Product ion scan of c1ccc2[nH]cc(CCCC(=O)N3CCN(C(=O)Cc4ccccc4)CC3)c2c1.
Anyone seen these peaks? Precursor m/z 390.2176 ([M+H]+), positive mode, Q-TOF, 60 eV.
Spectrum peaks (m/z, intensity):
87.092=33%|91.054=46%|130.066=100%|143.073=18%|144.081=54%|158.097=15%|168.081=28%|186.092=22%
